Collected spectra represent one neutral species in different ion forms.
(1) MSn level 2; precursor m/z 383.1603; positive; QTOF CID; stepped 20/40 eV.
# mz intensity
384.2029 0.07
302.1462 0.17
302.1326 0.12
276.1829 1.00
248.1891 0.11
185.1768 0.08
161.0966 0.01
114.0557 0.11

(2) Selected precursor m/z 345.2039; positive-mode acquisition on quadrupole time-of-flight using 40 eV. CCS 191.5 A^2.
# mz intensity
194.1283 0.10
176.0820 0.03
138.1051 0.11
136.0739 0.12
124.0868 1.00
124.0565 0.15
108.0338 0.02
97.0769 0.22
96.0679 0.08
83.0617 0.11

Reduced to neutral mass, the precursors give 344.1971 from 383.1603 as [M+K]+, 344.1966 from 345.2039 as [M+H]+.
Predicted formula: C17H24N6O2
Identify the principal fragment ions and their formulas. from the [M+K]+ precursor, 302.1462 C14H18N6O2+, 276.1829 C14H22N5O+, 248.1891 C13H22N5+
Report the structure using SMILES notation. c1conc1CN1CCN(C2CCN(c3cc(C)nn3C)C2=O)CC1
